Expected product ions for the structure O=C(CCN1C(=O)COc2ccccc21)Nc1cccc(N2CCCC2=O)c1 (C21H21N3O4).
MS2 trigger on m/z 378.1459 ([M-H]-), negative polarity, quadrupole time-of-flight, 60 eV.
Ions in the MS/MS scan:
-----
• 120.046 <100>
• 148.040 <50>
• 118.031 <43>
• 93.035 <12>
• 92.050 <4>
-----
CCS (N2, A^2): 195.6
